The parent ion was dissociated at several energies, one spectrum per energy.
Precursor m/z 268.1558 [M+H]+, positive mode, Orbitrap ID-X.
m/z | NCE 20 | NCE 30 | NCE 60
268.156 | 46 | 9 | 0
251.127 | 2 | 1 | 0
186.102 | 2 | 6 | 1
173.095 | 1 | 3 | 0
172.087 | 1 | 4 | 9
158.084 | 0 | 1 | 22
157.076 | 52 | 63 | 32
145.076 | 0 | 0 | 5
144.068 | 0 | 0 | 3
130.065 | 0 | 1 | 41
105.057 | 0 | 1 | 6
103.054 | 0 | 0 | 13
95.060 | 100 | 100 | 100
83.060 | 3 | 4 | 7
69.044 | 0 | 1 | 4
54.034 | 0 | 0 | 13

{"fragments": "158.084 C10H10N2+; 157.076 C10H9N2+; 103.054 C8H7+; 95.060 C5H7N2+", "formula": "C15H17N5", "smiles": "Cn1ccnc1CNCc1ccc(-n2ccnc2)cc1"}
